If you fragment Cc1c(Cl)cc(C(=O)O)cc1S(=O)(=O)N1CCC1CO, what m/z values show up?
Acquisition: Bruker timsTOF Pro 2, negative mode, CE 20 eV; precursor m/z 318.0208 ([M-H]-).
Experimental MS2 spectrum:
125.0164 2
188.9784 46
203.9895 4
218.0051 3
227.9889 5
245.9998 100
274.0312 10
318.0207 39
Collision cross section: 165.1
